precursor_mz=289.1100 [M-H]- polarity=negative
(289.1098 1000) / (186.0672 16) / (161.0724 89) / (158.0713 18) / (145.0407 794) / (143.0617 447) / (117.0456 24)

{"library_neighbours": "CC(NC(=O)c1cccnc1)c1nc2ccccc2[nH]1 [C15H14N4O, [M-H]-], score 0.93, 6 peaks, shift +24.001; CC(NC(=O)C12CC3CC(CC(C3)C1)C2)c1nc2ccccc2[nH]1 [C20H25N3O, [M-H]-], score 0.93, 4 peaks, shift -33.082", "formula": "C17H14N4O", "fragments": "161.0724 C9H9N2O-, 145.0407 C8H5N2O-, 143.0617 C9H7N2-", "rdbe": "13", "groups": "amide; nitrile; benzene ring; imidazole", "smiles": "CC(NC(=O)c1ccc(C#N)cc1)c1nc2ccccc2[nH]1", "name": "N-[(1S)-1-(1H-1,3-benzodiazol-2-yl)ethyl]-4-cyanobenzamide", "instrument": "Bruker timsTOF Pro 2", "collision_energy": "20 eV", "ccs": "172.6"}
